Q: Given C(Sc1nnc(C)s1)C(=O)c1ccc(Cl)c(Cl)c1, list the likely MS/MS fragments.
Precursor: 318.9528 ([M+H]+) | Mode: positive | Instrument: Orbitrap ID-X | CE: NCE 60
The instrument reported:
42.0336[88]|79.0208[70]|84.9593[999]|101.0165[386]|102.9699[211]|122.9993[98]|158.9761[969]|162.9718[104]|172.9552[554]|172.9680[212]|180.9842[72]|183.9744[432]
